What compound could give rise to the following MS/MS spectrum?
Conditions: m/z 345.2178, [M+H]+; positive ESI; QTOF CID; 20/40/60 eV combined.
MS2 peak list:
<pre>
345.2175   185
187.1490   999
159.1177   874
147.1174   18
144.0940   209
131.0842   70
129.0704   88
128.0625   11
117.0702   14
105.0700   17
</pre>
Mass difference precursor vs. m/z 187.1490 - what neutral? C6H10N2O3. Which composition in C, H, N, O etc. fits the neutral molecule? C20H28N2O3. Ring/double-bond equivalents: 8. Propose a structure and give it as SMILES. CC(C)(C)c1ccc(C2(C(=O)N3CCOC(C(N)=O)C3)CCC2)cc1.
